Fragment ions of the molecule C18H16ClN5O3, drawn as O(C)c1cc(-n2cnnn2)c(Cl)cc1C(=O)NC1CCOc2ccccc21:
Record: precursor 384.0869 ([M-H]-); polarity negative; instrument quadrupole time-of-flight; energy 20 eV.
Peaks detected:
{"masses": [93.035, 115.030, 151.006, 165.994, 179.013, 181.017, 193.989, 209.024, 326.034, 341.057, 384.088], "heights": [3.5, 3.0, 2.5, 51.5, 15.8, 100.0, 2.9, 49.0, 2.7, 2.5, 26.4]}
